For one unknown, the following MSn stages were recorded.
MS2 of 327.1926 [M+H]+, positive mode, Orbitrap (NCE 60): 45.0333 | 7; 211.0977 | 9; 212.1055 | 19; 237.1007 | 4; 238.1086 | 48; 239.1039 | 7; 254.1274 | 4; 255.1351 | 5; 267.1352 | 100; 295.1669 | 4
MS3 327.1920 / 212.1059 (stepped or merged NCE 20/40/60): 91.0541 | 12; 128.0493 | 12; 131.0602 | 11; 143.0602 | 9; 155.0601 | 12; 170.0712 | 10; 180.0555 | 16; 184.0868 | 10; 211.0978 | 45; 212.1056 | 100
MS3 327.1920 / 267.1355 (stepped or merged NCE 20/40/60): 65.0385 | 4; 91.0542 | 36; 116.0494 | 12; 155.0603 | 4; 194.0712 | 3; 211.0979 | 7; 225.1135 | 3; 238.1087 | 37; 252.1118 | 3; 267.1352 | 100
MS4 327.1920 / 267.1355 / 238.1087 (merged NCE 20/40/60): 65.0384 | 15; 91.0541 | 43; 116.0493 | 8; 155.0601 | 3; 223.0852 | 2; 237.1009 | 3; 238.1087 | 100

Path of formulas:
C17H23N6O+, minus C3H8O gives C14H15N6+, minus CH3N gives C13H12N5+
Which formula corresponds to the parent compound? C17H22N6O
Annotated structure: n1c(NCCCOC)nc2c(cnn2C)c1Nc1ccccc1C
